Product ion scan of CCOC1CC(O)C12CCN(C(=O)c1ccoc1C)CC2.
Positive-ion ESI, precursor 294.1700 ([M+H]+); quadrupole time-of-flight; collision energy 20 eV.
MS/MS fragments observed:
- 109.0287 | 0.90
- 122.0968 | 0.14
- 124.1126 | 0.02
- 168.1384 | 0.04
- 184.1338 | 0.02
- 186.1492 | 0.07
- 248.1278 | 0.04
- 294.1704 | 1.00
CCS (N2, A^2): 169.4
